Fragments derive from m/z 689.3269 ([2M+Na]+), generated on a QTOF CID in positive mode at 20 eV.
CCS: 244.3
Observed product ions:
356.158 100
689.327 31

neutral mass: 333.1689
formula: C17H23N3O4
precursor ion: C34H46N6NaO8+
fragments: 356.158 C17H23N3NaO4+
